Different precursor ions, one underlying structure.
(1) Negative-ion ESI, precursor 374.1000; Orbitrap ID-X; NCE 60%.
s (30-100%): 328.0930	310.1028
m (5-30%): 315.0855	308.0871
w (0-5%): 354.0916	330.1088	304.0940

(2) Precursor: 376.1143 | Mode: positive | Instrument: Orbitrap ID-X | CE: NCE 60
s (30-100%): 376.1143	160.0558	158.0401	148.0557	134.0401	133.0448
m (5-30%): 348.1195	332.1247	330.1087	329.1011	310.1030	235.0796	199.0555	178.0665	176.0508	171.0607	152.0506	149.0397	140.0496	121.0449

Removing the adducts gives 375.1073 from 374.1000 as [M-H]-, 375.1070 from 376.1143 as [M+H]+.
1. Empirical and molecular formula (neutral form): C23H15F2NO2
2. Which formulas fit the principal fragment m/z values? from the [M+H]+ precursor, 332.1247 C22H16F2N+, 176.0508 C10H7FNO+, 160.0558 C10H7FN+, 158.0401 C10H5FN+, 148.0557 C9H7FN+
3. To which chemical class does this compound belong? Quinolines and derivatives / Phenylquinolines
4. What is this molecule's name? Brequinar
5. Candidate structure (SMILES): c1ccc(-c2ccc(-c3nc4ccc(F)cc4c(C(=O)O)c3C)cc2)c(F)c1
